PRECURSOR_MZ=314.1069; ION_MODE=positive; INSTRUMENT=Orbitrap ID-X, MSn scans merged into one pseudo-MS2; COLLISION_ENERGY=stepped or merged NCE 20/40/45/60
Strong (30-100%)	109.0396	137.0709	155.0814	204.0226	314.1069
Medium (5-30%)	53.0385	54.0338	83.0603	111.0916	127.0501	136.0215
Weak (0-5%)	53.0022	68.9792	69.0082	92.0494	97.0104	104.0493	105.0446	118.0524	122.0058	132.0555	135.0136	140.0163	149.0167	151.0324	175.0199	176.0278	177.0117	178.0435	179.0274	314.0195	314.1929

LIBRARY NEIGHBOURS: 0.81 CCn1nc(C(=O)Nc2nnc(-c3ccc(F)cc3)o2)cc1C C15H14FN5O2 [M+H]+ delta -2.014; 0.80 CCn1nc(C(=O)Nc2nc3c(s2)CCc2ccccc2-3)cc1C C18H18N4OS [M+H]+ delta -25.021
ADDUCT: [M+H]+
FORMULA: C15H15N5OS
PRECURSOR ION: C15H16N5OS+
SMILES: CCn1nc(C(=O)Nc2nc(-c3cccnc3)cs2)cc1C
